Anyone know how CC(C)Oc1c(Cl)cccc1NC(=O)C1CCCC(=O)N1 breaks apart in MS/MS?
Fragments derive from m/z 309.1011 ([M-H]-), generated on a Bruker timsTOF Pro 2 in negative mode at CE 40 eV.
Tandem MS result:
BIG PEAKS at m/z 142.007, 167.986.
MID-SIZE PEAKS at m/z 140.998, 267.054.
SMALL PEAKS at m/z 151.990.
